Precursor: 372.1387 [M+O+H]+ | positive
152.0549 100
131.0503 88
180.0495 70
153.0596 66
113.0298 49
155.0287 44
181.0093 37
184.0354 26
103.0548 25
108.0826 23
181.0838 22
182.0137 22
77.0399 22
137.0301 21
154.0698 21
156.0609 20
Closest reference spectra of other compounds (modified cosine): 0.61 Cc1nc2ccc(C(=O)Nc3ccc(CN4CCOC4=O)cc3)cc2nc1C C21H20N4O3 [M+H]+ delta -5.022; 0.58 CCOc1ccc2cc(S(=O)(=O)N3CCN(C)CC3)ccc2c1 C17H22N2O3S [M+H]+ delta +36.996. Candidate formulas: C16H19F6NO (-1.6 ppm), C19H21N3O2S (+3.0 ppm), C13H23F2N3O4S (-3.4 ppm), C12H26N3O5PS (+9.7 ppm); 72 CHNOPSFCl formulas within 10 ppm. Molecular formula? C19H21N3O2S. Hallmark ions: 77.0399 = phenyl. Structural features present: amide, benzene ring, thiazole. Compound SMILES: Cc1nc(CC2CC2)sc1C(=O)N1Cc2ccccc2CC1C(N)=O. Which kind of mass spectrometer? Bruker timsTOF Pro 2. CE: 60 eV. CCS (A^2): 190.7.
